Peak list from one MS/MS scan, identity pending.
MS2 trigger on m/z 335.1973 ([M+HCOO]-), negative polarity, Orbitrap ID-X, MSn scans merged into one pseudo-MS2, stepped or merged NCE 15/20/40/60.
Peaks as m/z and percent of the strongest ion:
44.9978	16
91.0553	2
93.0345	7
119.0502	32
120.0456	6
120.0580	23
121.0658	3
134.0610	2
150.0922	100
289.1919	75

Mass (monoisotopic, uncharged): 290.1994
Note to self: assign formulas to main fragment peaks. 289.1919 C17H25N2O2-; 150.0922 C9H12NO-; 119.0502 C8H7O-
What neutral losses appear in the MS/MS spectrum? CH2O2 (formic acid from the adduct) to 289.1919
Molecular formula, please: C17H26N2O2
Structural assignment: CC(c1cccc(O)c1)N(C)C(=O)NC1CCCCCC1
